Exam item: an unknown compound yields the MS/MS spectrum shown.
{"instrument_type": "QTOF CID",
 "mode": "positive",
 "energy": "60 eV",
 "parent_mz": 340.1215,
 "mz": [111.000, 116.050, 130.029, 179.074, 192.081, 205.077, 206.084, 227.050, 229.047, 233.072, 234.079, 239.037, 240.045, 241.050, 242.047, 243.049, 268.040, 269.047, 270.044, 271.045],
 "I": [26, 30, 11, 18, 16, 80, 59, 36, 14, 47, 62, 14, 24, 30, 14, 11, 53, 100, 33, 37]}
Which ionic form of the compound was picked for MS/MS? [M+H]+
Determine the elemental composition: C19H18ClN3O
Structural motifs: amide; aniline nitrogen; nitrile; benzene ring; pyrrolidine; aryl chloride
Resolved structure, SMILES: N#Cc1ccccc1CNc1ccc(Cl)cc1C(=O)N1CCCC1
Name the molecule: 2-({[4-chloro-2-(pyrrolidine-1-carbonyl)phenyl]amino}methyl)benzonitrile
